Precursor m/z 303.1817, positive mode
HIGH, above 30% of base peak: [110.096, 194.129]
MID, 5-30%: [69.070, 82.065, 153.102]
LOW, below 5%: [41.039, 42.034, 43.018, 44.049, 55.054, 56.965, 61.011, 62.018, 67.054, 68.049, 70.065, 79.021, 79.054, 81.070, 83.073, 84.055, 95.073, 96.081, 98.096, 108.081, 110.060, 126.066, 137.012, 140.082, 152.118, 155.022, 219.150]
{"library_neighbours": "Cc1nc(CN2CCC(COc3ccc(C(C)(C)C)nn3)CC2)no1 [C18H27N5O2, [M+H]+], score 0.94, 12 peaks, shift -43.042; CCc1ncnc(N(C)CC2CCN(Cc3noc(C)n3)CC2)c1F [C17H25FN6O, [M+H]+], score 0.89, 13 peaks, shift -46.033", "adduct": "[M+H]+", "neutral_mass": "302.1743", "formula": "C16H22N4O2", "fragments": "194.129 C10H16N3O+; 110.096 C7H12N+; 82.065 C5H8N+", "groups": "tertiary amine; pyridine; piperidine", "smiles": "Cc1nc(CN2CCC(COc3ccncc3C)CC2)no1", "name": "3-methyl-4-({1-[(5-methyl-1,2,4-oxadiazol-3-yl)methyl]piperidin-4-yl}methoxy)pyridine", "instrument": "Orbitrap ID-X", "collision_energy": "NCE 60"}
